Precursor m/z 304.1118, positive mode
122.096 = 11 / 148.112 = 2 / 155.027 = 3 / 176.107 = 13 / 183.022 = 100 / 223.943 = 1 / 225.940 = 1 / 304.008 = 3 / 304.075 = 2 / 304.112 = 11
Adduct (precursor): [M+H]+. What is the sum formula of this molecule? C15H17N3O2S. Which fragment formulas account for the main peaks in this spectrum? 183.022 C7H7N2O2S+; 122.096 C8H12N+. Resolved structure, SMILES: Cc1ccc(C)c(NC(=O)CSc2nc(=O)cc(C)[nH]2)c1. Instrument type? Orbitrap ID-X. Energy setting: NCE 15%.
